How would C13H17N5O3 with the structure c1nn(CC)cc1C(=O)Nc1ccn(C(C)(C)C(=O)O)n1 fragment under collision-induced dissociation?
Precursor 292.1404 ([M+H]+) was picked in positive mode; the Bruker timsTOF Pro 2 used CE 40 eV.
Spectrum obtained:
dominant (30-100%)	123.0556; 228.1251; 188.0928; 95.0238; 97.0757
intermediate (5-30%)	160.0618; 200.0943; 110.0339
CCS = 170.7
